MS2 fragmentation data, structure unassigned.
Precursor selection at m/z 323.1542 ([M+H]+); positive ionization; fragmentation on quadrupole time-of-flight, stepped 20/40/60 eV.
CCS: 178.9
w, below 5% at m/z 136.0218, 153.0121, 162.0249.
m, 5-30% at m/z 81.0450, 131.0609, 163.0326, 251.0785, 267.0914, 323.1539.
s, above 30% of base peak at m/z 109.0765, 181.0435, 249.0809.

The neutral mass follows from [M+H]+ as 323.1542 - 1.0073 = 322.1469 Da.
My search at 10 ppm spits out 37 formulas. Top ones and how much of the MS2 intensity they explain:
C15H22N4O2S +1.8 ppm, 98%
C14H24ClFN2O3 +3.0 ppm, 76%
C10H23ClN8S +4.4 ppm, 81%
Assigned: C15H22N4O2S; ppm error +1.8; rings + double bonds 7.
Consistent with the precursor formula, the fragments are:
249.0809 C11H13N4OS+, loss of C4H10O
181.0435 C8H9N2OS+, loss of C7H14N2O
131.0609 C8H7N2+, loss of C7H16N2O2S
109.0765 C6H9N2+, loss of C9H14N2O2S
81.0450 C4H5N2+, loss of C11H18N2O2S
Candidate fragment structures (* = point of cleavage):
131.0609 *CCCNc1ccc(*)nc1
109.0765 *CCCn1cccn1
81.0450 *Cn1cccn1
Confirmed: CC(C)(C)S(=O)(=O)c1ccc(NCCCn2cccn2)cn1 (C15H22N4O2S).
